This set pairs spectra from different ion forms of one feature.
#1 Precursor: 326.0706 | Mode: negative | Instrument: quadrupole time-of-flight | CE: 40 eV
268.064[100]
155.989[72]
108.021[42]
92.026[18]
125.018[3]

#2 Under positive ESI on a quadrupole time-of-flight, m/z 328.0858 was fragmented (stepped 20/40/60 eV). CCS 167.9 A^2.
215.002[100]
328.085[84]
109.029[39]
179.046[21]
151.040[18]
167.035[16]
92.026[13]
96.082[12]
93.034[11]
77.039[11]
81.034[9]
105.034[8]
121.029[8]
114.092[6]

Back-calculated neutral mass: 327.0779 from 326.0706 as [M-H]-; 327.0785 from 328.0858 as [M+H]+.
Q: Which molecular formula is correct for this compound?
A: C14H17NO6S
Q: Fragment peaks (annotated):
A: from the [M+H]+ precursor, 215.002 C8H7O5S+, 151.040 C8H7O3+, 96.082 C6H10N+, 93.034 C6H5O+, 92.026 C6H4O+
Q: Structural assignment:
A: O=C(O)COc1ccc(S(=O)(=O)N2CCC23CCOC3)cc1
